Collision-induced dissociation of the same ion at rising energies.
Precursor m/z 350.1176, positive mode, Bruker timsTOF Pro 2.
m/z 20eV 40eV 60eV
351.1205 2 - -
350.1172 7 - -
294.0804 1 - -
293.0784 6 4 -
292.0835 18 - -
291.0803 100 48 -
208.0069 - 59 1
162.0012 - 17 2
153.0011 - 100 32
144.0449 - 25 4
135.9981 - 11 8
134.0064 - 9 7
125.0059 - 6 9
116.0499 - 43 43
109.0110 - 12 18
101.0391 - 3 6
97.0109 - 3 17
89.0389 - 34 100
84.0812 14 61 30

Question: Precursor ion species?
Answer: [M+H]+
Question: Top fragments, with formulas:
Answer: 291.0803 C14H15N2O3S+; 208.0069 C9H6NO3S+; 162.0012 C8H4NOS+; 153.0011 C7H5O2S+; 144.0449 C9H6NO+; 116.0499 C8H6N+; 97.0109 C5H5S+; 84.0812 C5H10N+
Question: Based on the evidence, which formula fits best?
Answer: C16H19N3O4S
Question: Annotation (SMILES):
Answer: O=S(=O)(c1ccccc1-c1ccno1)N1CCCCC1C(=O)NC
